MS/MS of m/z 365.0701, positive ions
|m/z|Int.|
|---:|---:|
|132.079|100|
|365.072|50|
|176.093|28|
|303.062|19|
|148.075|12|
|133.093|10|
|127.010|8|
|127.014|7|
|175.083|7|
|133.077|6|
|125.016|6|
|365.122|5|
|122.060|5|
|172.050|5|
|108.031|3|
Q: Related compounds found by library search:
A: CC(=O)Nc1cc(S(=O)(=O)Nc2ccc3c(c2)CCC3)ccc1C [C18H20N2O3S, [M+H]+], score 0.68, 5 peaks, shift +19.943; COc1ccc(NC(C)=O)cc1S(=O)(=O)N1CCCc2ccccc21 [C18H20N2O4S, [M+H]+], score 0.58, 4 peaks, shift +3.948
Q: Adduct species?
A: [M+Na]+
Q: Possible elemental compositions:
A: C8H19ClN8OS2 (-0.9 ppm), C15H19ClN2O3S (+1.1 ppm), C15H17Cl2FN4 (-1.6 ppm), C18H15ClF4 (+3.0 ppm), C14H8F2N8O (+5.7 ppm); 103 CHNOPSFCl formulas within 10 ppm
Q: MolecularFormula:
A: C15H19ClN2O3S
Q: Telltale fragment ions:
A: 125.016 = chlorobenzyl
Q: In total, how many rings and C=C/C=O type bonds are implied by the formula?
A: 7
Q: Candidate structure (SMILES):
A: Cc1cccc(Cl)c1S(=O)(=O)N1CC2CCCC2C1C(N)=O
Q: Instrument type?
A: Bruker timsTOF Pro 2
Q: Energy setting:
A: 40 eV
Q: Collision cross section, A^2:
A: 177.6
